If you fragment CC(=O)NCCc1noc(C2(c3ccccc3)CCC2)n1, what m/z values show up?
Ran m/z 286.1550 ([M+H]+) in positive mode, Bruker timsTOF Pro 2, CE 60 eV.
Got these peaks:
intense (30-100%): 91.0554	103.0552 | moderate (5-30%): 131.0862	116.0631	77.0402	115.0552	129.0705	128.0625 | faint (0-5%): 86.0723	127.0551
